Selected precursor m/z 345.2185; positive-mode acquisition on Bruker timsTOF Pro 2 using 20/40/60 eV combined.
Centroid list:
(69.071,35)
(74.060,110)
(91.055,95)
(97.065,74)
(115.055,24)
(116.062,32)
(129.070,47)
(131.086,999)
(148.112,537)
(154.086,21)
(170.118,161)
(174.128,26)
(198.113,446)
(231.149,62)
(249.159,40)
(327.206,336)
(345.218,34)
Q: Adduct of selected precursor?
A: [M+H]+
Q: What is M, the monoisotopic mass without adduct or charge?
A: 344.2100
Q: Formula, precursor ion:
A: C20H29N2O3+
Q: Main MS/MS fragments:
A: 327.206 C20H27N2O2+, 198.113 C10H16NO3+, 170.118 C9H16NO2+, 148.112 C10H14N+, 131.086 C10H11+, 97.065 C6H9O+, 91.055 C7H7+, 74.060 C3H8NO+
Q: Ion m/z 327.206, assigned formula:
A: C20H27N2O2+
Q: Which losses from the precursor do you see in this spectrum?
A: H2O (water) to 327.206
Q: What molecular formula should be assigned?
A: C20H28N2O3
Q: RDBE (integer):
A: 8
Q: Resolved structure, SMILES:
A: CC(O)C(NC(=O)C1CCCC1)C(=O)NCC1CCc2ccccc21
